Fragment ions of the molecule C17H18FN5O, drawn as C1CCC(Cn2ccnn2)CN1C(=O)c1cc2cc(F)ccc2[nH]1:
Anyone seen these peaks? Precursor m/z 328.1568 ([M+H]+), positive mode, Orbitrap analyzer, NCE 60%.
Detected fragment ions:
m/z: 44.0495 56.0495 69.0698 70.0651 79.0542 81.0698 96.0807 98.0964 107.0292 134.0401 148.0558 152.0507 162.0351 167.1294
RA: 10 3 2 2 3 4 4 15 14 18 14 12 100 2
label: [C2H6N+] [C3H6N+] [C5H9+] [C4H8N+] [C6H7+] [C6H9+] [C6H10N+] [C6H12N+] - [C8H5FN+] - - [C9H5FNO+] [C8H15N4+]
